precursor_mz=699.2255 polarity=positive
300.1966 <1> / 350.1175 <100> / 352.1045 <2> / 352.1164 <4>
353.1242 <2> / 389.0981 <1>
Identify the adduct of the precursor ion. [2M+H]+. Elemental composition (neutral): C16H19N3O4S. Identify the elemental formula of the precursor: C32H39N6O8S2+. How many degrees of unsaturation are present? 9. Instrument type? Bruker timsTOF Pro 2. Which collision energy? 20 eV. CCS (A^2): 251.8.
